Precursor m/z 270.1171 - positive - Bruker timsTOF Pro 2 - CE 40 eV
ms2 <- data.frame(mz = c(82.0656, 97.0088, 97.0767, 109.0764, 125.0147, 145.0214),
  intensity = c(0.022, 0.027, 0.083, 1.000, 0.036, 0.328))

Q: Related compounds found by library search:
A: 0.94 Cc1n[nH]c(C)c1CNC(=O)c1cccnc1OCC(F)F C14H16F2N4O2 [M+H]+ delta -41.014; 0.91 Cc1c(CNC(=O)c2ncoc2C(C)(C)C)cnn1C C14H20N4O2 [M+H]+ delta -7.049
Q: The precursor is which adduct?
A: [M+H]+
Q: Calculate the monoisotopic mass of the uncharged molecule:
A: 269.1088
Q: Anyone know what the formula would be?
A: C11H13F2N5O
Q: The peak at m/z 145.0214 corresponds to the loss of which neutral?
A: C6H11N3
Q: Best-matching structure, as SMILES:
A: Cc1n[nH]c(C)c1CNC(=O)c1cc(C(F)F)[nH]n1
